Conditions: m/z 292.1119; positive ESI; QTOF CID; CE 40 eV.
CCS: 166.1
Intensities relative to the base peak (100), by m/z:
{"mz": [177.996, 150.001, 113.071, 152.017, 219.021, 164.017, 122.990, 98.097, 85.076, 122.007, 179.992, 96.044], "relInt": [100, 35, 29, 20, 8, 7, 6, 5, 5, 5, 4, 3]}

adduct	[M+H]+
formula	C14H17N3O2S
smiles	CN(C)C1CCN(C(=O)c2nc3ccc(O)cc3s2)C1
